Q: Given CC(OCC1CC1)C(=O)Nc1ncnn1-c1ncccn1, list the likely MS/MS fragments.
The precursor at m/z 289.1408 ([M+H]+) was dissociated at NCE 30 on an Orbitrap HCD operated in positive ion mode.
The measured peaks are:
Strong [over 30%] at m/z 55.054 97.040 163.073 217.120.
Medium [5 to 30%] at m/z 43.018 69.070 81.070 121.051 149.082 189.088 235.094 243.136.
Weak [up to 5%] at m/z 151.087 164.057 175.073 217.083 218.104 230.065.
